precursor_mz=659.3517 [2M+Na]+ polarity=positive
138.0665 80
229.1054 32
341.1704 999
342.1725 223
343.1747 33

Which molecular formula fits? C15H22N6O2. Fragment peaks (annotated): 341.1704 C15H22N6NaO2+, 229.1054 C10H14N4NaO+, 138.0665 C6H8N3O+. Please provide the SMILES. CC(C)c1nc(C2CCCN2C(=O)CCCn2cncn2)no1. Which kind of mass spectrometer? Bruker timsTOF Pro 2. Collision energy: stepped 20/40/60 eV. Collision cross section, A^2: 245.2.
